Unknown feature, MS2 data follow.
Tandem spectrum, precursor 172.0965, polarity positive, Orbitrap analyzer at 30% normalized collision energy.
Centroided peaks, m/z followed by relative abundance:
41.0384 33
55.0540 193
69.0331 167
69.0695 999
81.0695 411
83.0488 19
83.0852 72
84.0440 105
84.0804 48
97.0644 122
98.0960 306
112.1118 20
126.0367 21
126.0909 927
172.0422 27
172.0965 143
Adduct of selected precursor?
[M+H]+
Neutral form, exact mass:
171.0895
Parent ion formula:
C8H14NO3+
For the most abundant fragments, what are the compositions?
126.0909 C7H12NO+, 81.0695 C6H9+, 69.0695 C5H9+
Label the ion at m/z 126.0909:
C7H12NO+
Which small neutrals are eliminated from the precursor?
CH2O2 (formic acid (or H2O + CO)) to 126.0909
Formula:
C8H13NO3
Total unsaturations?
3
Substructures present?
carboxylic acid, lactam
What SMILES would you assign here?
O=C1CC(C(=O)O)(C(C)C)CN1
